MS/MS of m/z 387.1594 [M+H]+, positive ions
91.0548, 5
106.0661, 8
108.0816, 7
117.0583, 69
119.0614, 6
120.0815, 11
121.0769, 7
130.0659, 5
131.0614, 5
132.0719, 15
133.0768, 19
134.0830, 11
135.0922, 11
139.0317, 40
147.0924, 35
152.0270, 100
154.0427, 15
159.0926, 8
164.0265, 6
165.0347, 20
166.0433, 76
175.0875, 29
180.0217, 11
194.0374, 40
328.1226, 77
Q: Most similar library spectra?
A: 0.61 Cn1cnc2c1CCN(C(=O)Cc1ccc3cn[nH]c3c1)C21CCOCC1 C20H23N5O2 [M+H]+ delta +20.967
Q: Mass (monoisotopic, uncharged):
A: 386.1510
Q: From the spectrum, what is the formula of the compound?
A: C20H23ClN4O2
Q: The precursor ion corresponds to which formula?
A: C20H24ClN4O2+
Q: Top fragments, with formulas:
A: 328.1226 C18H19ClN3O+; 166.0433 C9H9ClN+; 152.0270 C8H7ClN+
Q: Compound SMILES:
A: c1nc2c(n1CC(=O)N1Cc3cccc(Cl)c3C1)CCNC21CCOCC1
Q: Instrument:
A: Bruker timsTOF Pro 2
Q: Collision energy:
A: 60 eV
Q: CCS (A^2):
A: 196.7
